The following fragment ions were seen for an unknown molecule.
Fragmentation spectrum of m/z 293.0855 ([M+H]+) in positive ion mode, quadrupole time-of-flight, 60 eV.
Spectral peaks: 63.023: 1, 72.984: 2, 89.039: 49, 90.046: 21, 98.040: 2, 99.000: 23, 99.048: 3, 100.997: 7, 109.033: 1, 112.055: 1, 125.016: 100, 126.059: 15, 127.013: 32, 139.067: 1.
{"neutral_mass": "292.0779", "precursor_ion": "C15H15ClFN2O+", "fragments": "126.059 C6H7FN2+, 125.016 C7H6Cl+, 90.046 C7H6+, 89.039 C7H5+", "diagnostic_ions": "125.016 = chlorobenzyl", "formula": "C15H14ClFN2O", "rdbe": "9", "groups": "amide, aniline nitrogen, benzene ring, aryl fluoride, aryl chloride", "name": "N-(5-{[(2-chlorophenyl)methyl]amino}-2-fluorophenyl)acetamide", "smiles": "CC(=O)Nc1cc(NCc2ccccc2Cl)ccc1F"}
